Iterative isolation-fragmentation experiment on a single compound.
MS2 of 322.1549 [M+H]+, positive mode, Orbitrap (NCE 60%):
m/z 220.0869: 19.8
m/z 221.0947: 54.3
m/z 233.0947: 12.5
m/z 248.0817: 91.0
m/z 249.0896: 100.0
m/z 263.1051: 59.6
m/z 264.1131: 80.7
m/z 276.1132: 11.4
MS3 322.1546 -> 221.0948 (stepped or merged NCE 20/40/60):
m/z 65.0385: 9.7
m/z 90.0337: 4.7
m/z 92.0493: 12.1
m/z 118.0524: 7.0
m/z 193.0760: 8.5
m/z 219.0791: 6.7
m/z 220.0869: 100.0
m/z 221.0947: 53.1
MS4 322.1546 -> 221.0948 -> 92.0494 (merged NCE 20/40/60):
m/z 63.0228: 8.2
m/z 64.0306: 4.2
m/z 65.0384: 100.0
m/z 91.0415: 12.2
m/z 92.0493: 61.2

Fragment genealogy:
C19H20N3O2+ -(C5H9O2)-> C14H11N3+
Formula	C19H19N3O2
Smiles	COc1ccc(-c2cn3c4ccccc4nc3n2CCCO)cc1
